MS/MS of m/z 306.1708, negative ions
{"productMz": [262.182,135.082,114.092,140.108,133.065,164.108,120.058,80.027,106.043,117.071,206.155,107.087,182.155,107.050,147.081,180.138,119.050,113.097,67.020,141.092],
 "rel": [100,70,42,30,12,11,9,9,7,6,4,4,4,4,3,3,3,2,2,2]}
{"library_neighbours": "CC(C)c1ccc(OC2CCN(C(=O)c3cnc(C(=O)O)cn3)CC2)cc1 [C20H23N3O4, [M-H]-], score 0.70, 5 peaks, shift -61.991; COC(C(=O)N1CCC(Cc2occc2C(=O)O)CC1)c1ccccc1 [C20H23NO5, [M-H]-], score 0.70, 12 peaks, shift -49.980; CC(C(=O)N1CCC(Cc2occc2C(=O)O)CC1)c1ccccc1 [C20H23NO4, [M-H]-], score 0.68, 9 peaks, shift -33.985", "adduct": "[M-H]-", "formula": "C17H25NO4", "precursor_ion": "C17H24NO4-", "smiles": "o1ccc(C(=O)O)c1CC1CCN(C(=O)C(C)C(C)C)CC1", "name": "2-{[1-(2,3-dimethylbutanoyl)piperidin-4-yl]methyl}furan-3-carboxylic acid", "instrument": "Bruker timsTOF Pro 2", "collision_energy": "40 eV", "ccs": "182.3"}
